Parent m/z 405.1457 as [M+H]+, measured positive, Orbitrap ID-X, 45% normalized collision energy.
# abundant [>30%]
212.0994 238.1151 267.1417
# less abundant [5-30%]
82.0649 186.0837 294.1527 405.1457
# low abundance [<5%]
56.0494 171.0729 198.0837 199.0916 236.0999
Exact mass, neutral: 404.1384
Determine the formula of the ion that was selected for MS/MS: C16H18F5N6O+
Base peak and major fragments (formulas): 267.1417 C13H17F2N4+, 238.1151 C12H14F2N3+, 212.0994 C10H12F2N3+
What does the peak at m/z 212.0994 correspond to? C10H12F2N3+
Which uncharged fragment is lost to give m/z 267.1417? C3HF3N2O
So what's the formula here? C16H17F5N6O
rdbe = 9
Identify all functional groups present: tertiary amine, aniline nitrogen, piperazine, pyrimidine, trifluoromethyl
Please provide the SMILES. c1(C(F)F)cc(N2CCN(Cc3nnc(C(F)(F)F)o3)CC2)nc(C2CC2)n1
